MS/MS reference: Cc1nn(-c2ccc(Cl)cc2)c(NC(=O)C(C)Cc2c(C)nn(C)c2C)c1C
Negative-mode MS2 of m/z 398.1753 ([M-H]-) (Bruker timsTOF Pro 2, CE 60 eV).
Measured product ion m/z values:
109.0771 / 7
121.0410 / 28
126.0130 / 21
126.9962 / 15
136.0517 / 100
151.0068 / 54
175.0060 / 31
177.0208 / 3
182.0378 / 6
204.0352 / 4
211.0752 / 13
219.1250 / 5
220.0638 / 35
233.0469 / 6
246.0408 / 5
260.0593 / 22
CCS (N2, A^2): 205.1
